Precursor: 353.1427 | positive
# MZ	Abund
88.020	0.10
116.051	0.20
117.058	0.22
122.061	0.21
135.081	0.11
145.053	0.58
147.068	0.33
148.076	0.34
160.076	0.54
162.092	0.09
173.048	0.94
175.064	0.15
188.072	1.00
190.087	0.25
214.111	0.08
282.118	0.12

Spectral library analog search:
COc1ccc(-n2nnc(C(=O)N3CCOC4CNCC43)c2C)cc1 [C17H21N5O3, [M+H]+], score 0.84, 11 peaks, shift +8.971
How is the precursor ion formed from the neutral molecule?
[M+H]+
Monoisotopic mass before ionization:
352.1347
Formulas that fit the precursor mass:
C10H24Cl2F2N6O (-0.7 ppm), C16H18F2N4O3 (+2.1 ppm), C10H20F4N4O5 (-4.4 ppm), C15H28O5S2 (-6.8 ppm); 77 CHNOPSFCl formulas within 10 ppm
Proposed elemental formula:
C16H18F2N4O3
Fragment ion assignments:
116.051 C5H7FNO+, 88.020 C3H3FNO+
Top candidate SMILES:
COc1ccc(-n2nnc(C(=O)N3CCC(OC(F)F)C3)c2C)cc1
Annotated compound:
4-[(3S)-3-(difluoromethoxy)pyrrolidine-1-carbonyl]-1-(4-methoxyphenyl)-5-methyl-1H-1,2,3-triazole
Which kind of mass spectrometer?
Bruker timsTOF Pro 2
CE:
40 eV
Collision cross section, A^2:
181.8
